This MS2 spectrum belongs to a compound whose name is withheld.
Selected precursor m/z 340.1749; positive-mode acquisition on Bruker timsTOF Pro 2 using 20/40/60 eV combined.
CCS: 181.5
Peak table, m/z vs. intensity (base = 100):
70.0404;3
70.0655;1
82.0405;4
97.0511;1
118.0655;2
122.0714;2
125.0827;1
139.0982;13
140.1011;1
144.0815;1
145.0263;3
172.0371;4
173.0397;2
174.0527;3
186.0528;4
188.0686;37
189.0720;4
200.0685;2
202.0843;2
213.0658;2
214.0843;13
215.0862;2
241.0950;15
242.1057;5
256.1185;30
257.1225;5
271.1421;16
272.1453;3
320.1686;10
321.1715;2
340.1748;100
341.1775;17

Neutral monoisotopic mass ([M+H]+): 340.1749 - 1.0073 = 339.1676 Da
Even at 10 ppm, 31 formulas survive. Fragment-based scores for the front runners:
C11H26FN7S2 +0.3 ppm, 71%
C11H26N5O5P +1.4 ppm, 73%
C16H20F3N5 +1.6 ppm, 80%
C17H25NO6 -1.7 ppm, 62%
Note: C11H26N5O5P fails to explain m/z 320.1686, but C16H20F3N5 accounts for it as C16H20F2N5+.
Preferred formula C16H20F3N5 -- +1.6 ppm, RDBE 8, strongest fragment support.
Reading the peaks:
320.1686 C16H20F2N5+, loss of hydrogen fluoride (FH)
271.1421 C14H18F3N2+, loss of C2H3N3
256.1185 C13H15F3N2+, loss of C3H6N3
241.0950 C12H12F3N2+, loss of C4H9N3
214.0843 C11H11F3N+, loss of C5H10N4
188.0686 C9H9F3N+, loss of C7H12N4
172.0371 C8H5F3N+, loss of C8H16N4
139.0982 C6H11N4+, loss of C10H10F3N
82.0405 C3H4N3+, loss of C13H17F3N2
Cleavage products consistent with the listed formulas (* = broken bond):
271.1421 *CN1C(C)CN(c2ccc(C(F)(F)F)cc2)CC1C
256.1185 *N1C(C)CN(c2ccc(C(F)(F)F)cc2)CC1C
188.0686 *CN(C*)c1ccc(C(F)(F)F)cc1
82.0405 *Cc1nc[nH]n1
Verdict: CC1CN(c2ccc(C(F)(F)F)cc2)CC(C)N1Cc1nc[nH]n1 (formula C16H20F3N5).
